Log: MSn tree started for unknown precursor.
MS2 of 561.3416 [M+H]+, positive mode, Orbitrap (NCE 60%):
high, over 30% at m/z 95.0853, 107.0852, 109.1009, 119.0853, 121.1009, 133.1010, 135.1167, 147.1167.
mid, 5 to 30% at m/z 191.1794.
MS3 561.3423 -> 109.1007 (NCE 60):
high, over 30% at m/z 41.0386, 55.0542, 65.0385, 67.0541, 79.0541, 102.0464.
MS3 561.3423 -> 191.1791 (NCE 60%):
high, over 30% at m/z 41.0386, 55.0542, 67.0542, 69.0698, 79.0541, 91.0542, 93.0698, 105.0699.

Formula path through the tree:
C32H49O8+ -(C24H36O8)-> C8H13+
C32H49O8+ -(C18H26O8)-> C14H23+
{"formula": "C32H48O8", "class": "Lipids and lipid-like molecules > Prenol lipids > Triterpenoids", "np_class": "Terpenoids > Triterpenoids > Dammarane and Protostane triterpenoids", "smiles": "CC(=O)OC1CC2C3(C)CCC(OC(=O)CC(=O)O)C(C)(C)C3CCC2(C)C2(C)CCC(C3(C)CCC(=O)O3)C12"}
